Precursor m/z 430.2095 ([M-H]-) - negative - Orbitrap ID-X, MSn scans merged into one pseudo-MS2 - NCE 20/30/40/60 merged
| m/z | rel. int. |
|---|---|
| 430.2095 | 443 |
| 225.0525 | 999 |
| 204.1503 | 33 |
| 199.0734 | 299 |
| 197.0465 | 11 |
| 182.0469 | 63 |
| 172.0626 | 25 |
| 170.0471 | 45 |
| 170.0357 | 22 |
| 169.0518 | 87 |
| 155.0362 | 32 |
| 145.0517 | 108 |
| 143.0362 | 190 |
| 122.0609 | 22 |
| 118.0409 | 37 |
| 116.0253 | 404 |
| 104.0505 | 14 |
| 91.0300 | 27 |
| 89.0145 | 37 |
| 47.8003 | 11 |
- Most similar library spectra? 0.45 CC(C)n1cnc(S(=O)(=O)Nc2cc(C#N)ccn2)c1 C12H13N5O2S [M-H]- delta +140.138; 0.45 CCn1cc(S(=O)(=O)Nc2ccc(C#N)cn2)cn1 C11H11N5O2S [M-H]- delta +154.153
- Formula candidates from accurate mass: C27H27F2N3 (-1.2 ppm), C13H33N7O7S (+1.3 ppm), C15H30N9O4P (+2.2 ppm), C15H38N5O3PS2 (+3.3 ppm), C22H25N9O (-3.3 ppm); 49 CHNOPSFCl formulas within 5 ppm
- Suggest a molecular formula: C22H25N9O
- Note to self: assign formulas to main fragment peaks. 225.0525 C10H5N6O-; 199.0734 C9H7N6-; 182.0469 C9H4N5-; 169.0518 C9H5N4-; 116.0253 C6H2N3-
- Equivalents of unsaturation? 15
- Canonical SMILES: CN1CCN(Cc2ccc(NC(=O)c3[nH]ncc3Nc3ncnc4[nH]ccc34)cc2)CC1
